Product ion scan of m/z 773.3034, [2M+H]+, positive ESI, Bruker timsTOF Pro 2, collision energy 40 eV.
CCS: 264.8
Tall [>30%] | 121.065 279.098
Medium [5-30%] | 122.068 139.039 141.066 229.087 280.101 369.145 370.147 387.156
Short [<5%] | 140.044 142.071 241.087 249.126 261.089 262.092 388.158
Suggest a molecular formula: C20H22N2O6. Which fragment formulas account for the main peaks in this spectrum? 387.156 C20H23N2O6+; 369.145 C20H21N2O5+; 279.098 C13H15N2O5+; 141.066 C6H9N2O2+; 139.039 C7H7O3+; 121.065 C8H9O+. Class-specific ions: 121.065 = methoxybenzyl. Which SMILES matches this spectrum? COc1ccc(CN2CC(C(=O)NCc3cc(C(=O)O)c(C)o3)CC2=O)cc1.
